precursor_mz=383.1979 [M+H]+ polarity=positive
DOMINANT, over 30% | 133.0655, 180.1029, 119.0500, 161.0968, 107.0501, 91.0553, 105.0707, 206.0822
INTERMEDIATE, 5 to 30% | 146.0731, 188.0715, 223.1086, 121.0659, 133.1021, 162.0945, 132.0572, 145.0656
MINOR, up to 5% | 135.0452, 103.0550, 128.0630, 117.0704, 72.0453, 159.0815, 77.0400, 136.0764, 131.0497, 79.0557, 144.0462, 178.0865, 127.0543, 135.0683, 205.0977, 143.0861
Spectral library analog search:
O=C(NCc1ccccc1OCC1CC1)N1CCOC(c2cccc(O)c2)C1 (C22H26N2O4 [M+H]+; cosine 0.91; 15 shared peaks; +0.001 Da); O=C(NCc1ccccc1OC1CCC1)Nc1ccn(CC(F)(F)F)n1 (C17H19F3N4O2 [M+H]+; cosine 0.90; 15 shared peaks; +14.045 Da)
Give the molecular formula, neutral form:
C22H26N2O4
Propose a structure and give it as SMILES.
O=C(NCc1ccccc1OC1CCC1)N1CCOC(c2cccc(O)c2)C1
Instrument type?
Bruker timsTOF Pro 2
Which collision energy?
40 eV
